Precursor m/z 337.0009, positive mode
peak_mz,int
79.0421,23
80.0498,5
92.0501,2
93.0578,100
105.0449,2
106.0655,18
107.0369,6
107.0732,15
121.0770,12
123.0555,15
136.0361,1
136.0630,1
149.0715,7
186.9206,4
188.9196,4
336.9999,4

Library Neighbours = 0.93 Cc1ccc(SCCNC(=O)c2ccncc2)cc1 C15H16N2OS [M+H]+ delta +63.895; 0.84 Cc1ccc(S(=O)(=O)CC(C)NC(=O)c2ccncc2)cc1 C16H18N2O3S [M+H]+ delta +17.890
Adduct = [M+H]+
Neutral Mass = 335.9932
Formula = C14H13BrN2OS
Fragments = 186.9206 C6H4BrS+, 149.0715 C8H9N2O+, 123.0555 C6H7N2O+, 121.0770 C7H9N2+, 107.0369 C6H5NO+, 80.0498 C5H6N+, 79.0421 C5H5N+
Smiles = O=C(NCCSc1ccc(Br)cc1)c1ccncc1
Instrument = Bruker timsTOF Pro 2
Collision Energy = 40 eV
Ccs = 164.0
